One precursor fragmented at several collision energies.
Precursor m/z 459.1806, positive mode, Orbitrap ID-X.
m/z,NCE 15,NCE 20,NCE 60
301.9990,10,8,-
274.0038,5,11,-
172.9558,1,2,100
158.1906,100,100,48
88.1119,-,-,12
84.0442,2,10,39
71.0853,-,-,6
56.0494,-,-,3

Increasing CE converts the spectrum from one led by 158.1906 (C10H24N+) to one led by 172.9558 (C7H3Cl2O+).
adduct: [M+H]+
fragments: 301.9990 C12H10Cl2NO4+, 274.0038 C11H10Cl2NO3+, 172.9558 C7H3Cl2O+, 158.1906 C10H24N+, 88.1119 C5H14N+, 84.0442 C4H6NO+
formula: C22H32Cl2N2O4
name: Lorglumide
smiles: CCCCCN(CCCCC)C(=O)C(CCC(=O)O)NC(=O)c1ccc(Cl)c(Cl)c1
